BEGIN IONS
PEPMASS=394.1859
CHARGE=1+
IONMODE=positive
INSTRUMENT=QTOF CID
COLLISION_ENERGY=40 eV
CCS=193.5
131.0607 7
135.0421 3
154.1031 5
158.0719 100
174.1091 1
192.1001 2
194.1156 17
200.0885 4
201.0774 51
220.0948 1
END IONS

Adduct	[M+H]+
Neutral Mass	393.1776
Fragments	201.0774 C10H9N4O+, 200.0885 C10H12F2NO+, 194.1156 C9H15F3N+, 154.1031 C9H13FN+
Formula	C19H22F3N5O
Smiles	O=C(NCc1ncnn1-c1ccccc1)N1CCC(C(F)(F)F)C2(CCC2)C1
